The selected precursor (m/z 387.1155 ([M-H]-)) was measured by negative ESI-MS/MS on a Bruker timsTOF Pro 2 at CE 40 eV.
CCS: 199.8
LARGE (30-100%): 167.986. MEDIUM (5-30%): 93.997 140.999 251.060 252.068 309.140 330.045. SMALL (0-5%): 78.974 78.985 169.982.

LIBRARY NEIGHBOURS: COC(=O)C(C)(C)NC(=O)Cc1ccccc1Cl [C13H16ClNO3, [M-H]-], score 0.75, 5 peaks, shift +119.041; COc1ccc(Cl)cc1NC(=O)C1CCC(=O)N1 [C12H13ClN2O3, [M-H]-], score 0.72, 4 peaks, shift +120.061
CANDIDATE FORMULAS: C17H25ClN2O4S (+1.1 ppm), C18H26ClFN2S2 (+4.6 ppm), C18H20N4O4S (+5.8 ppm), C23H17F5 (-5.8 ppm); 150 CHNOPSFCl formulas within 10 ppm
FORMULA: C17H25ClN2O4S
FRAGMENTS: 330.045 C13H15ClN2O4S-, 309.140 C16H22ClN2O2-, 251.060 C12H12ClN2O2-, 167.986 C7H3ClNO2-, 93.997 CH4NO2S-
RDBE: 6
NAME: N-[3-chloro-4-(2-methylpropoxy)phenyl]-1-methanesulfonylpiperidine-4-carboxamide
SMILES: CC(C)COc1ccc(NC(=O)C2CCN(S(C)(=O)=O)CC2)cc1Cl
